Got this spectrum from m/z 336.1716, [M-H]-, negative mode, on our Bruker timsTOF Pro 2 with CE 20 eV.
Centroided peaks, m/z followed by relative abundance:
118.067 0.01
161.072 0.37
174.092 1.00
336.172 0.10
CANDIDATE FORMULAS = C20H23N3O2 (-0.4 ppm), C10H21F2N9O2 (+0.7 ppm), C17H24FN3O3 (-3.8 ppm), C18H22F3N3 (+6.8 ppm), C15H29FNO4P (-8.7 ppm); 28 CHNOPSFCl formulas within 10 ppm
FORMULA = C20H23N3O2
SMILES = CCC(=O)Nc1ccc(C(C)NC(=O)N2Cc3ccccc3C2)cc1
